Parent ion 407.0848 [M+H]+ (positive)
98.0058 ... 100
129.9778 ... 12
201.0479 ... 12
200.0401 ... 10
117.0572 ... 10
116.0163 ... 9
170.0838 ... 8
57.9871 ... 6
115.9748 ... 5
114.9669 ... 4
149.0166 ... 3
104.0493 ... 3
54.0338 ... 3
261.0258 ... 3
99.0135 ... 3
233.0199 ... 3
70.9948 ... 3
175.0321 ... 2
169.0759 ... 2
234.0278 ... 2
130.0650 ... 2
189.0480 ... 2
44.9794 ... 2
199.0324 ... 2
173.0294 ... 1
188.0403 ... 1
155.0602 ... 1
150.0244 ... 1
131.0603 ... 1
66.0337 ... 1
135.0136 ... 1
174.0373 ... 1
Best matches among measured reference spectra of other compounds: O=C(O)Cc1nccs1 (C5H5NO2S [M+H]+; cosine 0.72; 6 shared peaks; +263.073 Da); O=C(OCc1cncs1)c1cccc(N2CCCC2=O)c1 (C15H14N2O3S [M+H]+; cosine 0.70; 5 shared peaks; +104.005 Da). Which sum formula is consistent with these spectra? C18H14N8S2. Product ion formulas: 115.9748 C4H4S2+, 114.9669 C4H3S2+. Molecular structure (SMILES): C(#CCSc1nnn(-c2ccccc2)n1)CSc1nnn(-c2ccccc2)n1. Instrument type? Orbitrap ID-X. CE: 20% (normalized).
